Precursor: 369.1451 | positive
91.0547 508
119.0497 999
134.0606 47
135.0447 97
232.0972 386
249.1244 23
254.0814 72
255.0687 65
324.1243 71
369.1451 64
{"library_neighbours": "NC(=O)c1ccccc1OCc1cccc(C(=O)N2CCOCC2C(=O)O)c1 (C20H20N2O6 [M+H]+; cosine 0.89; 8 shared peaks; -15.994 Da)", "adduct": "[M+H]+", "neutral_mass": "368.1372", "candidate_formulas": "C20H26ClFOS (+0.4 ppm), C20H20N2O5 (+1.6 ppm), C12H25ClN6O3S (-5.2 ppm), C15H23ClF6O (+9.9 ppm), C22H22FO2P (+10.0 ppm); 103 CHNOPSFCl formulas within 10 ppm", "formula": "C20H20N2O5", "precursor_ion": "C20H21N2O5+", "fragments": "232.0972 C13H14NO3+; 119.0497 C8H7O+; 91.0547 C7H7+", "diagnostic_ions": "91.0547 = benzyl/tropylium", "smiles": "NC(=O)c1ccccc1OCc1cccc(C(=O)N2CCCC2C(=O)O)c1", "instrument": "Bruker timsTOF Pro 2", "collision_energy": "stepped 20/40/60 eV", "ccs": "179.8"}
